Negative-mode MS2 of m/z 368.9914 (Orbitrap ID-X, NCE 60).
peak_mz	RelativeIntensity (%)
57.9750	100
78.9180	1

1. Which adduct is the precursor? [M-H]-
2. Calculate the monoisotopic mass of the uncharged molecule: 369.9987
3. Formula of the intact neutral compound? C14H15BrN2O3S
4. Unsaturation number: 8
5. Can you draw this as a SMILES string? c12ccc(Br)cc1C1NC(=S)NC(C)(O2)C1C(=O)OCC
